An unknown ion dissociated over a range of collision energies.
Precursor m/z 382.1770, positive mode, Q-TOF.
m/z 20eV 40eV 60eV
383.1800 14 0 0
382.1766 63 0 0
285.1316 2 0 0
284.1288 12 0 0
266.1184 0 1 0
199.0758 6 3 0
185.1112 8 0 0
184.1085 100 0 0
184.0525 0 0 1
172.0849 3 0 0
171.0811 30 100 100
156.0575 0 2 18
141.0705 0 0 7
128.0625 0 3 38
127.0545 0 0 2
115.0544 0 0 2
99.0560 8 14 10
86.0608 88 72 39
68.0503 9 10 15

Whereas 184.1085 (C8H14N3O2+) is the most intense fragment under gentle conditions, 171.0811 (C12H11O+) prevails under harsh ones.
Adduct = [M+H]+
Formula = C21H23N3O4
Smiles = CCc1nnc(C2CC(O)CN2C(=O)Cc2cccc3ccc(OC)cc23)o1
Name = 1-[(2R,4R)-2-(5-ethyl-1,3,4-oxadiazol-2-yl)-4-hydroxypyrrolidin-1-yl]-2-(7-methoxynaphthalen-1-yl)ethan-1-one
